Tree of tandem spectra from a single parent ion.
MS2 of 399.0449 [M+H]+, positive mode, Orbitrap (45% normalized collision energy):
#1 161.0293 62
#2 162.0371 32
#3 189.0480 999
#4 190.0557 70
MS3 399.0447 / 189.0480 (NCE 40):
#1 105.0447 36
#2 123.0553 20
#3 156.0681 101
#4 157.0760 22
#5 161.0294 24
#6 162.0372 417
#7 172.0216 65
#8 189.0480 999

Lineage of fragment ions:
C17H14F3N2O2S2+, minus C7H5F3O2S gives C10H9N2S+
Molecular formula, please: C17H13F3N2O2S2
Canonical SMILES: O=S(=O)(NCc1ccnc(-c2ccsc2)c1)c1ccccc1C(F)(F)F
